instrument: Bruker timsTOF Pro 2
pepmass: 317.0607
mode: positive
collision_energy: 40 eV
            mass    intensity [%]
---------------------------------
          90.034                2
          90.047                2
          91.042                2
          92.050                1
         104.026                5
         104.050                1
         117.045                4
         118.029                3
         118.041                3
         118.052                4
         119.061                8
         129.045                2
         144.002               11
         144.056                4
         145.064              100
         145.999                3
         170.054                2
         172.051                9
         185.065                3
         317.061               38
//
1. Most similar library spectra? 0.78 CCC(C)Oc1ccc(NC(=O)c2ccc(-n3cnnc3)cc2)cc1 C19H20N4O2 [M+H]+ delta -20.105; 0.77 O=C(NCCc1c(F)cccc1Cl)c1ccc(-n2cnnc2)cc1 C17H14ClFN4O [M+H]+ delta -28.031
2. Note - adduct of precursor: [M+H]+
3. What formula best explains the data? C15H10ClFN4O
4. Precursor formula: C15H11ClFN4O+
5. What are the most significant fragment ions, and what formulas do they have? 172.051 C9H6N3O+, 144.002 C6H4ClFN+, 118.029 C7H4NO+
6. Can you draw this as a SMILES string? O=C(Nc1ccc(Cl)cc1F)c1ccc(-n2cncn2)cc1
